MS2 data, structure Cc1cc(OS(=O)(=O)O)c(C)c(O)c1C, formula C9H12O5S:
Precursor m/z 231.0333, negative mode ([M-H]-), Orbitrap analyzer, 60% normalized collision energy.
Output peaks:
strong (>30%): 55.019 79.957 [O3S-] 151.076 [C9H11O2-]
medium (5-30%): 80.965 [HO3S-] 109.066 [C7H9O-] 136.053 [C8H8O2-] 149.061 [C9H9O2-]
weak (<5%): 95.050 107.086 [C8H11-]
